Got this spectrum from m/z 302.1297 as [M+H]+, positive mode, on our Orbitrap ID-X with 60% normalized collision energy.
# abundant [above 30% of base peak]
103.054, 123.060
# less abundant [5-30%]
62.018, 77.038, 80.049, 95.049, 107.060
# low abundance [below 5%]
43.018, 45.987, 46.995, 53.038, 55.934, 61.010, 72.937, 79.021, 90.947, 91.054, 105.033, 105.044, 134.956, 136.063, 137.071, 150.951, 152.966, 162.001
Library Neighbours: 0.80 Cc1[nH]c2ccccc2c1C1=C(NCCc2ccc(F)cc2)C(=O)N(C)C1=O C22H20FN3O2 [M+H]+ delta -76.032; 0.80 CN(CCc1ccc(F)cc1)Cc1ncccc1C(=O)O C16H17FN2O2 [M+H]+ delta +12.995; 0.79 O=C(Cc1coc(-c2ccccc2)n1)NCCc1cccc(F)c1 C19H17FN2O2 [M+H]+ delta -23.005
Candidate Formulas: C16H16FN3O2 (-0.8 ppm), C11H17ClFN7 (+2.1 ppm), C10H22Cl2FN5 (-4.0 ppm); 19 CHNOPSFCl formulas within 5 ppm
Formula: C16H16FN3O2
Groups: amide, benzene ring, aryl fluoride
Smiles: O=C(NCCc1ccc(F)cc1)c1cc2c(nn1)CCOC2
Name: N-[2-(4-fluorophenyl)ethyl]-5H,7H,8H-pyrano[4,3-c]pyridazine-3-carboxamide
